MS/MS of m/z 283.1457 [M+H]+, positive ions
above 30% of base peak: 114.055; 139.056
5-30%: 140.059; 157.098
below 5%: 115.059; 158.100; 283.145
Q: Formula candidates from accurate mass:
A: C15H23O3P (-0.2 ppm), C7H19FN8OS (-0.8 ppm), C14H19FN2O3 (+1.6 ppm), C9H23ClN6S (-3.3 ppm); 23 CHNOPSFCl formulas within 10 ppm
Q: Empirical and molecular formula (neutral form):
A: C14H19FN2O3
Q: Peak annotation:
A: 157.098 C7H13N2O2+; 139.056 C8H8FO+; 114.055 C5H8NO2+
Q: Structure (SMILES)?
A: COc1ccc(CN(C)C(=O)N2CCOCC2)cc1F
Q: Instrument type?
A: Bruker timsTOF Pro 2
Q: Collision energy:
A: 20 eV
Q: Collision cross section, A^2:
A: 164.7
